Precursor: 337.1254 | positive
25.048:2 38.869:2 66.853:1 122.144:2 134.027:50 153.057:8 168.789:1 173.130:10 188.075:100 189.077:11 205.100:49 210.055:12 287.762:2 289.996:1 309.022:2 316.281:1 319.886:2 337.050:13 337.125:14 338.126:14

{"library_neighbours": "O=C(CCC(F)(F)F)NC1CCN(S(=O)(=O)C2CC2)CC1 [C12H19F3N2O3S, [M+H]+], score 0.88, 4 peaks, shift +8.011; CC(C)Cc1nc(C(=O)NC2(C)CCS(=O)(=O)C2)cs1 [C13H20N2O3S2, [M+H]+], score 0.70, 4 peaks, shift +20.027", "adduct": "[M+H]+", "formula": "C13H24N2O4S2", "fragments": "205.100 C8H17N2O2S+; 188.075 C8H14NO2S+; 134.027 C4H8NO2S+", "smiles": "O=S(=O)(CC1CCC1)NC1CCCN(S(=O)(=O)C2CC2)C1", "instrument": "Bruker timsTOF Pro 2", "collision_energy": "20 eV", "ccs": "182.0"}
